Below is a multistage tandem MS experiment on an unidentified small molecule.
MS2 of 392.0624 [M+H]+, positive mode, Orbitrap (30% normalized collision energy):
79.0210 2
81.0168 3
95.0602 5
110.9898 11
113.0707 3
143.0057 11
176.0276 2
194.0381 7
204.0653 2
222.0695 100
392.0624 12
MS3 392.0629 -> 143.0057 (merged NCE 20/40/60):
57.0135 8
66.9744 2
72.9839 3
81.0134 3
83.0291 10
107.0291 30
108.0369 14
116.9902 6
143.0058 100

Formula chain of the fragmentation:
C18H16ClFN3O2S+ -(C11H11N3O2S)-> C7H5ClF+
{"formula": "C18H15ClFN3O2S", "smiles": "c1cc(F)c(CC(=O)N2CCC(c3noc(-c4ccsc4)n3)C2)c(Cl)c1"}
